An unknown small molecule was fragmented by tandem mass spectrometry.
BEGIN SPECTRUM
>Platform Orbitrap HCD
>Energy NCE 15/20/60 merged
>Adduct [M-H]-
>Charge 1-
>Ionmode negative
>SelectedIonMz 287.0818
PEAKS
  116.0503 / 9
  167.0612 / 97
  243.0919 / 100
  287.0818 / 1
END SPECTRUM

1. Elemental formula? C18H12N2O2
2. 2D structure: N#CC(=Cc1cn(-c2ccccc2)c2ccccc12)C(=O)O
